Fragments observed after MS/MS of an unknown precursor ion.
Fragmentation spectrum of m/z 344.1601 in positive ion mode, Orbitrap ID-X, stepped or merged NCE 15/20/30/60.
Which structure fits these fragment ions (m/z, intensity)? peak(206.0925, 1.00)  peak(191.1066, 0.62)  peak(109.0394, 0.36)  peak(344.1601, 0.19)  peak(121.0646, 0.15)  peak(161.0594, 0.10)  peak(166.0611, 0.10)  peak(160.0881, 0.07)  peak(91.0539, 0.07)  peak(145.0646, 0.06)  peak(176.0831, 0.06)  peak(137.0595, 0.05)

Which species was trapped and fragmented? [M+H]+
Neutral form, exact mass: 343.1532
Q: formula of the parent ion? C18H22N3O4+
What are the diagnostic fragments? 91.0539 = benzyl/tropylium
Empirical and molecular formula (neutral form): C18H21N3O4
2D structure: COc1ccc(OC)c(C2CCCN2C(=O)c2ccnc(OC)n2)c1
